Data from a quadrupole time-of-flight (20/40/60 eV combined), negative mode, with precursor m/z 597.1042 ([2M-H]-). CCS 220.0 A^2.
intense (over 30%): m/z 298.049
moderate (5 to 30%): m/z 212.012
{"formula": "C13H14ClNO5", "fragments": "298.049 C13H13ClNO5-; 212.012 C9H7ClNO3-", "rdbe": "7", "smiles": "CC(CNC(=O)c1cc(Cl)c2c(c1)OCCO2)C(=O)O"}
